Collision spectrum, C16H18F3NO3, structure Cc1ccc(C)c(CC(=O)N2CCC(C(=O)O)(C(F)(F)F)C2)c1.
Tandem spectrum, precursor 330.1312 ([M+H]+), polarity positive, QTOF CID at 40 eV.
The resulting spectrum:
91.0548|6,
117.0706|2,
119.0863|100,
146.0419|13,
166.0482|7,
184.0588|10
